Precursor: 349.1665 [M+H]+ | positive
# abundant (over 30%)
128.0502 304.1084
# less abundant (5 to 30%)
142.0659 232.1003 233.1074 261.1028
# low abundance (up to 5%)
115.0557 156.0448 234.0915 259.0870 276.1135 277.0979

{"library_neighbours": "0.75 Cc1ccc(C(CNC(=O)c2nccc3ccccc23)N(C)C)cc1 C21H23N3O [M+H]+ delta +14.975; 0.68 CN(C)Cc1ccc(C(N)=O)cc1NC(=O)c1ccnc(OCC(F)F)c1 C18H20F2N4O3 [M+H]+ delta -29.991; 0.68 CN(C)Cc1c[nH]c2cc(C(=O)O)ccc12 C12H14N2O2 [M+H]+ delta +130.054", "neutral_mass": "348.1586", "candidate_formulas": "C14H25ClF4N2O (+0.2 ppm), C20H20N4O2 (+1.7 ppm), C16H25FO7 (+2.3 ppm), C10H26F2N6OS2 (+4.2 ppm), C12H21FN6O5 (+10.0 ppm); 64 CHNOPSFCl formulas within 10 ppm", "formula": "C20H20N4O2", "fragments": "304.1084 C18H14N3O2+; 261.1028 C17H13N2O+; 233.1074 C16H13N2+; 142.0659 C10H8N+; 128.0502 C9H6N+", "name": "N-{5-carbamoyl-2-[(dimethylamino)methyl]phenyl}isoquinoline-1-carboxamide", "smiles": "CN(C)Cc1ccc(C(N)=O)cc1NC(=O)c1nccc2ccccc12", "instrument": "Bruker timsTOF Pro 2", "collision_energy": "40 eV", "ccs": "188.0"}
